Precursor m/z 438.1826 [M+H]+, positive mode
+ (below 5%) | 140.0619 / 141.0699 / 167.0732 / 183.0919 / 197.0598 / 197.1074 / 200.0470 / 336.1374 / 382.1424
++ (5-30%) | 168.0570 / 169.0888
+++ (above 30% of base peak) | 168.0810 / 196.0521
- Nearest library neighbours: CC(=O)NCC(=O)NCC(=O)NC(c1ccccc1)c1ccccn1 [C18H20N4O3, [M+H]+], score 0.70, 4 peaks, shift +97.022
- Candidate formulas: C21H25F2N3O5 (-2.1 ppm), C27H23N3O3 (+3.2 ppm), C17H21F2N9O3 (+4.1 ppm); 87 CHNOPSFCl formulas within 5 ppm
- Proposed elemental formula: C27H23N3O3
- Lost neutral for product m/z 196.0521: C14H16N3O
- RDBE: 18
- Likely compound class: Benzenoids > Benzene and substituted derivatives > Biphenyls and derivatives
- In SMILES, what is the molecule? CN(Cc1cccc(-c2ccncc2)c1)C(=O)Oc1ccc(-c2ccc(C(N)=O)cc2)cc1
- Instrument: Orbitrap ID-X
- CE: NCE 60
